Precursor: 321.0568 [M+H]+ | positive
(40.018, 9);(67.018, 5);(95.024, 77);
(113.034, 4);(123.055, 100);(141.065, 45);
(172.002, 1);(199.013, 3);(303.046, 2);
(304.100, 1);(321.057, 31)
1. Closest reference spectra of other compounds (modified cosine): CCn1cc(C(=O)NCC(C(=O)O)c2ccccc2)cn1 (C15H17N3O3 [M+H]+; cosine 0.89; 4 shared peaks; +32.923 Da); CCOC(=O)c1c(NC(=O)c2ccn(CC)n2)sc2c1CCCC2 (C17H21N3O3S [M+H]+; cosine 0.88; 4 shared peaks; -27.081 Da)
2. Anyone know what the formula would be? C14H13ClN4OS
3. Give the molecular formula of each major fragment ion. 123.055 C6H7N2O+; 95.024 C4H3N2O+
4. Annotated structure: CCn1ccc(C(=O)Nc2nc3c(C)cc(Cl)cc3s2)n1
5. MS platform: Orbitrap ID-X, MSn scans merged into one pseudo-MS2
6. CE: stepped or merged NCE 20/30/40/60
